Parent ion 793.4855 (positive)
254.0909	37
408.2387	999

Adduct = [2M+Na]+
Formula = C21H31N5O2
Fragments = 254.0909 C12H13N3NaO2+
Smiles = C(Cc1c(C)c2c(C)nn(C)c2[nH]c1=O)C(=O)N1CCC(CN2CCCC2)C1
Instrument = Bruker timsTOF Pro 2
Collision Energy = stepped 20/40/60 eV
Ccs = 279.2
